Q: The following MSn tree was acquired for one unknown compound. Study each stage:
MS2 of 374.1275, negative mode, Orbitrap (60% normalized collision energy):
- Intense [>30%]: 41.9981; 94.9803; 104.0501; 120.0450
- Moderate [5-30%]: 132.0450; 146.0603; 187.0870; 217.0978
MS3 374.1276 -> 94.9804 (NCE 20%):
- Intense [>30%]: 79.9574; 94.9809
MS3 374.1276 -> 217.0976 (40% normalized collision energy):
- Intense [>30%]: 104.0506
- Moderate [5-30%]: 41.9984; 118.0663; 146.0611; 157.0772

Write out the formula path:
C19H21ClN3O3- -(C7H8ClNO)-> C12H13N2O2-
adduct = [M+Cl]-
formula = C19H21N3O3
smiles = C1COCC1NC(=O)C(Cc1cccnc1)NC(=O)c1ccccc1
